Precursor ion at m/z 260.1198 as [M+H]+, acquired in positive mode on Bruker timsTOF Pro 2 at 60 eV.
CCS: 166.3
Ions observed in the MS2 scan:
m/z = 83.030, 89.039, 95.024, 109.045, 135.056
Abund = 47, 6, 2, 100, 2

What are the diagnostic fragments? 109.045 = fluorobenzyl. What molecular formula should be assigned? C14H14FN3O. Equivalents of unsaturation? 9. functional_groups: amide; benzene ring; imidazole; aryl fluoride. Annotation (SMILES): C1CC1n1cnc(C(=O)NCc2ccc(F)cc2)c1.
